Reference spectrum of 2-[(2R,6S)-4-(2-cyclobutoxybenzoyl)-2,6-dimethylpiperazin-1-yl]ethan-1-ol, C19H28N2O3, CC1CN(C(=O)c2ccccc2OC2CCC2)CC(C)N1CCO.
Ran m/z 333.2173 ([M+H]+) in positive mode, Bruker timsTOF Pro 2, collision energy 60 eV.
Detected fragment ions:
65.0390  7 | 77.0387  4 | 84.0808  4 | 91.0547  20 | 93.0341  23 | 98.0973  2 | 102.0920  9 | 105.0340  3 | 105.0707  2 | 107.0498  6 | 121.0292  100 | 127.0546  3 | 128.0634  3 | 129.0697  3 | 131.0493  5 | 132.0575  3 | 133.0293  4 | 159.1496  3
